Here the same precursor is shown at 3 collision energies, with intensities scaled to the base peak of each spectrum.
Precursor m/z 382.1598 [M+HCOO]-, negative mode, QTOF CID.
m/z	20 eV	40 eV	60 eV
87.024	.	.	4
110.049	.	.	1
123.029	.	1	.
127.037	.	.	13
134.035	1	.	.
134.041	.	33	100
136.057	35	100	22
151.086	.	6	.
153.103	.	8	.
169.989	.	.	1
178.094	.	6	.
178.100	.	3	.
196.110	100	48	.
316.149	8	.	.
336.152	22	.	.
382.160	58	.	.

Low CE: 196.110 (C9H14N3O2-) most intense. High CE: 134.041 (C8H5FN-) most intense.
Annotate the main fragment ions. 336.152 C17H20F2N3O2-, 196.110 C9H14N3O2-, 136.057 C8H7FN-, 134.041 C8H5FN-, 127.037 C7H5F2-
What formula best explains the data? C17H21F2N3O2
What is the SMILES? O=C(NCCc1ccc(F)cc1F)NCC1CC(=O)N(C2CC2)C1
